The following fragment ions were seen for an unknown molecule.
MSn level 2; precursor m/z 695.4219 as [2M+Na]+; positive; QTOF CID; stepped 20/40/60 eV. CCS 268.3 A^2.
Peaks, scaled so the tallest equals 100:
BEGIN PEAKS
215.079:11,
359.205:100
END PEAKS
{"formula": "C17H28N4O3", "smiles": "COCCN1CCN(C(=O)c2c(C)nc(C(C)(C)C)[nH]c2=O)CC1"}
